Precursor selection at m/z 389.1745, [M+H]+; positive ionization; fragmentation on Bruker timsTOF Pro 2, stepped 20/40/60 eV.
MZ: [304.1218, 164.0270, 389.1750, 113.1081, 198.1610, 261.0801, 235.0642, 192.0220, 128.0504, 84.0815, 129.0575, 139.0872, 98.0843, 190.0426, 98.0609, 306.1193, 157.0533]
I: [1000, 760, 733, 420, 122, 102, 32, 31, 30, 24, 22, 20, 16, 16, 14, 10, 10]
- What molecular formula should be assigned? C20H25ClN4O2
- Give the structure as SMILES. CC(C(=O)NC1CC1)N1CCN(C(=O)Cc2c[nH]c3ccc(Cl)cc23)CC1
